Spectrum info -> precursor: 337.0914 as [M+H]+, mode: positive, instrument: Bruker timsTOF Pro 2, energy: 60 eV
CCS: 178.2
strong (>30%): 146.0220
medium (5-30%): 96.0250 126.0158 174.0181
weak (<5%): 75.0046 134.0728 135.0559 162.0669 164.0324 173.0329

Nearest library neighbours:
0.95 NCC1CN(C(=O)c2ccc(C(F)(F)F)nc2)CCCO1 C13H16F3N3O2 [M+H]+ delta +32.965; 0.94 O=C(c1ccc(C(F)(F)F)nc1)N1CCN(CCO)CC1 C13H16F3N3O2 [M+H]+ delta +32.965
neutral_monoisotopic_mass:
336.0834
What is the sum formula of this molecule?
C15H11F3N4O2
For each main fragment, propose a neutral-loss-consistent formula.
174.0181 C7H3F3NO+, 146.0220 C6H3F3N+
Neutral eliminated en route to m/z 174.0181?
C8H9N3O
Enter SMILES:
Cn1nc(-c2ccco2)cc1NC(=O)c1ccc(C(F)(F)F)nc1
